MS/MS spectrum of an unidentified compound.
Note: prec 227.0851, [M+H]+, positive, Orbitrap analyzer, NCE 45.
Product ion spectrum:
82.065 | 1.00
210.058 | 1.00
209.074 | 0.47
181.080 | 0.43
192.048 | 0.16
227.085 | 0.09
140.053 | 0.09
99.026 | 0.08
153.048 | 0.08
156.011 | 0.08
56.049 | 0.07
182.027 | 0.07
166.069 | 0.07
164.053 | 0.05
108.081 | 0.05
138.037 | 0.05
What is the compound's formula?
C10H14N2O2S
Structure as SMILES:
O=C(O)c1csc(CC2CCNCC2)n1
